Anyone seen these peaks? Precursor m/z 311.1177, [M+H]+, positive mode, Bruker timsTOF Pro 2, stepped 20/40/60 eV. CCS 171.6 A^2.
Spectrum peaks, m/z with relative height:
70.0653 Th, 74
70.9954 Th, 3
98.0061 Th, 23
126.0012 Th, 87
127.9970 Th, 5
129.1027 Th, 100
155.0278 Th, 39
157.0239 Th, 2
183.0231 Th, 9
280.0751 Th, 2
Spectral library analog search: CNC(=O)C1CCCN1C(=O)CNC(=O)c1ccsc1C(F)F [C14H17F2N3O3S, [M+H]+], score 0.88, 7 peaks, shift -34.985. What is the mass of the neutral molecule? 310.1100. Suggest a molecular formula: C13H18N4O3S. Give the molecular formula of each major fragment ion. 155.0278 C6H7N2OS+, 129.1027 C6H13N2O+, 126.0012 C5H4NOS+, 98.0061 C4H4NS+, 70.0653 C4H8N+. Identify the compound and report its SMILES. CNC(=O)C1CCCN1C(=O)CNC(=O)c1cc(C)sn1. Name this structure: 5-methyl-N-{2-[2-(methylcarbamoyl)pyrrolidin-1-yl]-2-oxoethyl}-1,2-thiazole-3-carboxamide.
